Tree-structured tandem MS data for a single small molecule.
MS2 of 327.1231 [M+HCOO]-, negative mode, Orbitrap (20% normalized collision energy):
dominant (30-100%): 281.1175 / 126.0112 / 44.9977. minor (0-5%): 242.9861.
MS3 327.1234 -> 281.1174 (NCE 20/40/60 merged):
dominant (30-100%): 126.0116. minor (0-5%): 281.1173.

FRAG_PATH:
C14H20ClN4O3- -(CH2O2)-> C13H18ClN4O-
Formula	C13H19ClN4O
Smiles	O=C(NCCN1CCNCC1)Nc1ccc(Cl)cc1
